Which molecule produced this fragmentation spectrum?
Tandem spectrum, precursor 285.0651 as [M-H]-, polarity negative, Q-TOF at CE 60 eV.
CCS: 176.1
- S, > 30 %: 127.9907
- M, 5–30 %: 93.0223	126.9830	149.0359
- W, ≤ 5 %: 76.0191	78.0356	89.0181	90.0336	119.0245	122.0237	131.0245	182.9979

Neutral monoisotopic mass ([M-H]-): 285.0651 + 1.0073 = 286.0724 Da
Elemental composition C12H15ClN2O4 (+1.2 ppm, RDBE 6), picked from 45 formulas within 10 ppm.
Which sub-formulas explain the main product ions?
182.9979 C7H4ClN2O2-, loss of C5H10O2
149.0359 C7H5N2O2-, loss of C5H9ClO2
131.0245 C7H3N2O-, loss of C5H11ClO3
127.9907 C5H3ClNO-, loss of C7H11NO3
126.9830 C5H2ClNO-, loss of C7H12NO3
119.0245 C6H3N2O-, loss of C6H11ClO3
Substructure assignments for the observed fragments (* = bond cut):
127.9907 *Oc1ncc(*)cc1Cl
126.9830 *Oc1ncc(*)cc1Cl
Which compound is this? 2-{[5-chloro-6-(2-methylpropoxy)pyridin-3-yl]formamido}acetic acid, C12H15ClN2O4, SMILES OC(=O)CNC(=O)c1cnc(OCC(C)C)c(Cl)c1.
Isomers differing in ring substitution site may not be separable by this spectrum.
